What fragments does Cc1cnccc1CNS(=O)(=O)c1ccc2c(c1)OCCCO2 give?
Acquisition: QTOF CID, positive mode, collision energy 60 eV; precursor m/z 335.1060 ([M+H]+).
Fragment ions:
mass = [121.0767,119.0610,107.0608,104.0499,94.0656,93.0578,92.0498,80.0497,78.0342,77.0388]
int = [93,7,2,12,100,38,7,3,7,2]
CCS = 181.5
